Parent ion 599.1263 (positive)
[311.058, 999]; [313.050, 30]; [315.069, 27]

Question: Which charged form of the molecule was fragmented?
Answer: [2M+Na]+
Question: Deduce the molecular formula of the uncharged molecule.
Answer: C13H12N4O2S
Question: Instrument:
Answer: Bruker timsTOF Pro 2
Question: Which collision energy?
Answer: 20 eV
Question: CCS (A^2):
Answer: 223.1
